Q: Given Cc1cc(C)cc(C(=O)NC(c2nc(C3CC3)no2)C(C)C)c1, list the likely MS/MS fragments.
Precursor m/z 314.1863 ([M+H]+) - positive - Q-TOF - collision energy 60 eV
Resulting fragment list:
77.039;40
79.054;42
103.054;32
105.070;100
133.065;14
